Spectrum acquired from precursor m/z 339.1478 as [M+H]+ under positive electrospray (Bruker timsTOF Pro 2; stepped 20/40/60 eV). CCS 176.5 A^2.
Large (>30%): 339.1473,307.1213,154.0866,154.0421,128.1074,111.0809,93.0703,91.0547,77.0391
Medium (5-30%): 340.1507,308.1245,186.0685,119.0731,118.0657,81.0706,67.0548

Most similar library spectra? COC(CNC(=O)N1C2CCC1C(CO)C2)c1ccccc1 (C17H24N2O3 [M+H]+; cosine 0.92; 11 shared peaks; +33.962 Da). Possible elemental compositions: C9H23N8O2PS (+0.9 ppm), C17H23ClN2O3 (+2.4 ppm), C10H17F3N8O2 (-6.3 ppm), C17H26Cl2F2 (+7.6 ppm), C10H19F5N4O3 (+8.3 ppm); 54 CHNOPSFCl formulas within 10 ppm. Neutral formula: C17H23ClN2O3. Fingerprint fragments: 91.0547 = benzyl/tropylium; 77.0391 = phenyl. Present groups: alcohol; methoxy; urea; benzene ring; pyrrolidine; aryl chloride. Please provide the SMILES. COC(CNC(=O)N1C2CCC1C(CO)C2)c1cccc(Cl)c1.
